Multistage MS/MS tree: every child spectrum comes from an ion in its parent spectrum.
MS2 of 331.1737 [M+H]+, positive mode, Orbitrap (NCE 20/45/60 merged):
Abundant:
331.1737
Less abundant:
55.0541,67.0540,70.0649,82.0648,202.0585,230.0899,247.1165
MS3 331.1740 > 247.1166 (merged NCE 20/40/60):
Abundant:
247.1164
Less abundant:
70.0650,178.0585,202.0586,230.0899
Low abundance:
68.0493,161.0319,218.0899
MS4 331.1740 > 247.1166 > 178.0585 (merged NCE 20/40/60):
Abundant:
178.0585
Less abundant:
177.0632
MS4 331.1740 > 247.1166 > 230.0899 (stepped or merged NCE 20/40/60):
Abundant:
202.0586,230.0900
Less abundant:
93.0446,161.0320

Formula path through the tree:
C15H22F3N4O+ -(C5H8O)-> C10H14F3N4+ -(C4H7N)-> C6H7F3N3+
C15H22F3N4O+ -(C5H8O)-> C10H14F3N4+ -(H3N)-> C10H11F3N3+
Write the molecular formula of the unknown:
C15H21F3N4O
Canonical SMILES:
Cc1nc(NC2CCN(C3CCOCC3)C2)cc(C(F)(F)F)n1
Compound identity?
2-methyl-N-[1-(oxan-4-yl)pyrrolidin-3-yl]-6-(trifluoromethyl)pyrimidin-4-amine
